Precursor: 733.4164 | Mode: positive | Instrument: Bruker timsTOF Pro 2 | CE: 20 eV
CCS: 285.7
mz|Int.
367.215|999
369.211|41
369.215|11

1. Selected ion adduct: [2M+H]+
2. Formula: C21H26N4O2
